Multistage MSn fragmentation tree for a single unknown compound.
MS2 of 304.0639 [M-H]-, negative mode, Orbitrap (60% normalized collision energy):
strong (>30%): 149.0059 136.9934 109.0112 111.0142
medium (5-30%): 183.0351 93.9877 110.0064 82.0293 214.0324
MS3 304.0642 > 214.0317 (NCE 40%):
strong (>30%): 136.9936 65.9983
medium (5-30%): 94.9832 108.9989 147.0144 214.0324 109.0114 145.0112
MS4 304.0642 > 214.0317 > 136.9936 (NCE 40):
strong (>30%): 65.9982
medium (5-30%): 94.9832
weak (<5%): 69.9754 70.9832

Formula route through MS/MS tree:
C15H14NO4S- -(C3H6O3)-> C12H8NOS- -(C6H5)-> C6H3NOS-
Question: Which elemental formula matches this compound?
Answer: C15H15NO4S
Question: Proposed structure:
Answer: CCOC(=O)c1c(C)[nH]c(=O)c(Sc2ccccc2)c1O
